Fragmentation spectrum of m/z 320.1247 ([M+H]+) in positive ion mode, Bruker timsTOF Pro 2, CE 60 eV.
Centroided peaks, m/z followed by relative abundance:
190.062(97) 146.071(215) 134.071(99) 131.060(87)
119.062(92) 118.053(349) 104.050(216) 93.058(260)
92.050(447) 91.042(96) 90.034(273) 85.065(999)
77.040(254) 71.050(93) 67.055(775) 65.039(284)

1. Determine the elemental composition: C15H17N3O5
2. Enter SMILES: O=C(COCC1CCCO1)Nc1cccc(-c2noc(=O)[nH]2)c1
